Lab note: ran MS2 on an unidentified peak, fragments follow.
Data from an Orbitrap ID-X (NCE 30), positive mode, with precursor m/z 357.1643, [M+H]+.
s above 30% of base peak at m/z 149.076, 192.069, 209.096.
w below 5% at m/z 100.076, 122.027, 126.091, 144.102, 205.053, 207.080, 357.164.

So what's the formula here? C17H25FN2O3S. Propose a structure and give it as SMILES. O=S(=O)(CCCN1CCOCC1)NC1CCCc2ccc(F)cc21.
